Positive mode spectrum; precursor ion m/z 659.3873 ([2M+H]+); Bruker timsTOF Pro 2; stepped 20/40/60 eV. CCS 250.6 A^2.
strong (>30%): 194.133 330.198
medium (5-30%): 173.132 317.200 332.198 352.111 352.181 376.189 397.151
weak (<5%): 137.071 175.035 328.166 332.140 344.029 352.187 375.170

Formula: C19H24FN3O
Fragments: 330.198 C19H25FN3O+, 194.133 C12H17FN+, 137.071 C7H9N2O+
Groups: amide; benzene ring; piperidine; pyrazole; aryl fluoride
Smiles: Cn1cc(CCC(=O)N2CCC(Cc3cccc(F)c3)CC2)cn1
